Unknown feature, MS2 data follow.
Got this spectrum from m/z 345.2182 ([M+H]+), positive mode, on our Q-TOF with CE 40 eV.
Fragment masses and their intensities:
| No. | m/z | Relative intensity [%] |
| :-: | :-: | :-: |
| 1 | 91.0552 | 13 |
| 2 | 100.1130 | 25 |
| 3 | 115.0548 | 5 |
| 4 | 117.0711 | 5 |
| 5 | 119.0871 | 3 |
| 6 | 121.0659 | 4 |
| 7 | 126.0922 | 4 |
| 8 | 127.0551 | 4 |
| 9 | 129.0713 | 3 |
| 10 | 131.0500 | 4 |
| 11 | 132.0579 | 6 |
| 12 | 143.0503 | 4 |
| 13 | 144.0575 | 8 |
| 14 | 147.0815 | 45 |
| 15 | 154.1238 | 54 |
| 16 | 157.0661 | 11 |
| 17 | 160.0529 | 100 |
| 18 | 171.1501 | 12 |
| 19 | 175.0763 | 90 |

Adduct [M+H]+ -> M = 345.2182 - 1.0073 = 344.2109 Da
How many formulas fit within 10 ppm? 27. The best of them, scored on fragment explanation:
C13H28N8OS +0.7 ppm, 90%
C20H28N2O3 +2.7 ppm, 100%
C15H29ClN6O +5.2 ppm, 78%
C14H29N6O2P +5.7 ppm, 70%
C17H30ClFN4 -9.8 ppm, 76%
With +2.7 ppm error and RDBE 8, C20H28N2O3 fits the fragments better than the alternatives.
Reading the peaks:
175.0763 C11H11O2+, loss of C9H18N2O
171.1501 C9H19N2O+, loss of C11H10O2
160.0529 C10H8O2+, loss of C10H21N2O
154.1238 C9H16NO+, loss of C11H13NO2
147.0815 C10H11O+, loss of C10H18N2O2
100.1130 C6H14N+, loss of C14H15NO3
91.0552 C7H7+, loss of C13H22N2O3; benzyl/tropylium
Each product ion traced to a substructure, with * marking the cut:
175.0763 *C(=O)C1CC1c1ccccc1OC
171.1501 *NCCC(=O)N1CCCCCC1
160.0529 *Oc1ccccc1C1CC1C(*)=O
154.1238 *CCC(=O)N1CCCCCC1
What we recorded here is N-[3-(azepan-1-yl)-3-oxopropyl]-2-(2-methoxyphenyl)cyclopropane-1-carboxamide, with formula C20H28N2O3 and SMILES COc1ccccc1C1CC1C(=O)NCCC(=O)N1CCCCCC1.
